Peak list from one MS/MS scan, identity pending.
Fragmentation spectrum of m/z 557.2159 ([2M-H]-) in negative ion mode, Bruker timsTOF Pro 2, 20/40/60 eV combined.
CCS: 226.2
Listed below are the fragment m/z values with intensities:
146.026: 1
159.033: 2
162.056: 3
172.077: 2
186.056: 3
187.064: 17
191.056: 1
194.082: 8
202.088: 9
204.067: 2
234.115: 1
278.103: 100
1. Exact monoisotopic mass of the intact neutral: 279.1107
2. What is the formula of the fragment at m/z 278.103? C14H16NO5-
3. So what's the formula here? C14H17NO5
4. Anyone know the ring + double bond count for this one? 7
5. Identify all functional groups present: carboxylic acid; amide; methoxy; benzene ring
6. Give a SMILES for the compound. COc1ccc(C(=O)N(CC(=O)O)C2CC2)c(OC)c1
